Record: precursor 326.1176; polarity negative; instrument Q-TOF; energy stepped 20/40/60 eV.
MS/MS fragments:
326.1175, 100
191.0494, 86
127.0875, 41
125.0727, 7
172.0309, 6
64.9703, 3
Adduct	[M-H]-
Candidate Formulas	C14H21N3O4S (-1.2 ppm), C14H19ClFN5O (-4.1 ppm), C11H19F6NO3 (-6.2 ppm), C12H20F3N3O2S (+6.2 ppm), C12H24ClFN3O2P (-9.1 ppm); 51 CHNOPSFCl formulas within 10 ppm
Formula	C14H21N3O4S
Precursor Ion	C14H20N3O4S-
Smiles	N(C1CCC(=O)N(C)C1)S(=O)(=O)N1CCCC1c1ccco1
